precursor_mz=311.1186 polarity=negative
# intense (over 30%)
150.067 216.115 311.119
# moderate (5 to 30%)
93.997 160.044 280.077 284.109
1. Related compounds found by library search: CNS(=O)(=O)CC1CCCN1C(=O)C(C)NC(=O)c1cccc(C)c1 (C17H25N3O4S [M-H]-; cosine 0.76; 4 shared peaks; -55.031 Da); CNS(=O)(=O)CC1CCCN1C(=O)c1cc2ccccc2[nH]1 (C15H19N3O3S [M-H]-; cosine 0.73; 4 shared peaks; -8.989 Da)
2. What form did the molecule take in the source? [M-H]-
3. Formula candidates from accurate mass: C13H20N4O3S (+0.8 ppm), C12H22ClFN2O4 (+2.1 ppm), C15H21ClN2O3 (+5.8 ppm), C12H23Cl2FN4 (-8.0 ppm), C15H18F2N2O3 (-8.6 ppm); 41 CHNOPSFCl formulas within 10 ppm
4. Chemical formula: C13H20N4O3S
5. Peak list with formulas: 284.109 C12H18N3O3S-, 280.077 C12H14N3O3S-, 216.115 C12H14N3O-, 160.044 C6H10NO2S-, 150.067 C7H8N3O-, 93.997 CH4NO2S-
6. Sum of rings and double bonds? 6
7. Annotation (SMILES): CNS(=O)(=O)C1CCCN(C(=O)c2n[nH]c3c2CCC3)C1
8. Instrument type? Bruker timsTOF Pro 2
9. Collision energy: 20 eV
10. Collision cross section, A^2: 170.5
